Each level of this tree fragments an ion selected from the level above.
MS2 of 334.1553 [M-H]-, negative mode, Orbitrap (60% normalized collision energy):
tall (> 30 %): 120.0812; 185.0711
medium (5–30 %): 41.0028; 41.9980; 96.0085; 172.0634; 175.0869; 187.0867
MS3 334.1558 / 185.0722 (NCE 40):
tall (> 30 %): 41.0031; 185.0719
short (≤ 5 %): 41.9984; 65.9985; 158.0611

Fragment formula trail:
C20H20N3O2-, minus C9H11NO gives C11H9N2O-
{"formula": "C20H21N3O2", "name": "N-(3,4-DIMETHYLPHENYL)-2-[3-(4-METHYLPHENYL)-5-OXO-2,5-DIHYDRO-1H-PYRAZOL-1-YL]ACETAMIDE", "smiles": "Cc1ccc(-c2cc(=O)n(CC(=O)Nc3ccc(C)c(C)c3)[nH]2)cc1"}
